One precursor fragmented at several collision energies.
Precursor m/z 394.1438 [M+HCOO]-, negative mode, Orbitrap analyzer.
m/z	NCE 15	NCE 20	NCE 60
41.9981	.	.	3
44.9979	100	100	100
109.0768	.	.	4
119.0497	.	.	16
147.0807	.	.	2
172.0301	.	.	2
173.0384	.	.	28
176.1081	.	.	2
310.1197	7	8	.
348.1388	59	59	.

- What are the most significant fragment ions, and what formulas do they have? 348.1388 C17H22N3O3S-, 173.0384 C6H9N2O2S-, 119.0497 C8H7O-
- Predicted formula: C17H23N3O3S
- Report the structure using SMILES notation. Cc1nn(C)c(C)c1S(=O)(=O)N1CCC(c2ccc(O)cc2)CC1
